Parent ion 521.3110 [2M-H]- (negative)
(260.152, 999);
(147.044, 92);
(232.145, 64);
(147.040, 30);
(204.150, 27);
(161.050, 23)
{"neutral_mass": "261.1590", "formula": "C13H19N5O", "smiles": "C1CCN(Cc2cc(=O)n3nccc3[nH]2)CC1NC", "name": "5-{[3-(methylamino)piperidin-1-yl]methyl}-4H,7H-pyrazolo[1,5-a]pyrimidin-7-one", "instrument": "Bruker timsTOF Pro 2", "collision_energy": "60 eV", "ccs": "227.7"}
